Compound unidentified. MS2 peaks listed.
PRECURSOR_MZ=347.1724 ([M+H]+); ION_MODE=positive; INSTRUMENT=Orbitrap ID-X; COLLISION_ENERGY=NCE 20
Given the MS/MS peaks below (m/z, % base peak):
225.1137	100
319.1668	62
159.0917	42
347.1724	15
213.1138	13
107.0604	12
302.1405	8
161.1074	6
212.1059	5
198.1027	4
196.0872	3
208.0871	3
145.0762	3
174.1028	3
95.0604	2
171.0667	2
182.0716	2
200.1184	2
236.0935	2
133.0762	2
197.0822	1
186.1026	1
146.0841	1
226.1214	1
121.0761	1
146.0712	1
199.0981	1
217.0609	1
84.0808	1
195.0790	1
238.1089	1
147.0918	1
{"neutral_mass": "346.1654", "precursor_ion": "C18H19N8+", "fragments": "161.1074 C10H13N2+, 159.0917 C10H11N2+, 145.0762 C9H9N2+, 107.0604 C6H7N2+", "formula": "C18H18N8", "rdbe": "14", "groups": "aniline nitrogen, benzene ring, pyridine, pyrrolidine", "smiles": "c1ccc(NCC2CCN(c3nc4ccccc4n4nnnc34)C2)nc1"}
